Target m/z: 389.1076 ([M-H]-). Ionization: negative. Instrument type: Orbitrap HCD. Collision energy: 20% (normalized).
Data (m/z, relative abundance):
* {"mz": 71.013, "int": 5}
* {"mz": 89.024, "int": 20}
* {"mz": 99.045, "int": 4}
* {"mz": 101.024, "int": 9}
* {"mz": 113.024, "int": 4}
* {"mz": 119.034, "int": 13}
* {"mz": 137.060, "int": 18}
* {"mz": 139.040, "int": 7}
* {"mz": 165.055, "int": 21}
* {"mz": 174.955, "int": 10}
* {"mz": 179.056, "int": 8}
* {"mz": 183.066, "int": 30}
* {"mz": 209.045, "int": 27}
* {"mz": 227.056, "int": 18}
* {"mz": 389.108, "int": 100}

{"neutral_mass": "390.1162", "precursor_ion": "C16H21O11-", "fragments": "227.056 C10H11O6-, 209.045 C10H9O5-, 183.066 C9H11O4-, 165.055 C9H9O3-, 137.060 C8H9O2-, 119.034 C4H7O4-, 101.024 C4H5O3-, 89.024 C3H5O3-", "diagnostic_ions": "113.024 = hexuronic-acid or hexose ring fragment", "formula": "C16H22O11", "np_class": "Terpenoids / Monoterpenoids", "groups": "carboxylic acid; alcohol; glycoside", "smiles": "O=C(O)C1=COC(OC2OC(CO)C(O)C(O)C2O)C2C(CO)=CC(O)C12", "name": "Deacetylasperulosidic acid", "main_family": "Rubiaceae"}
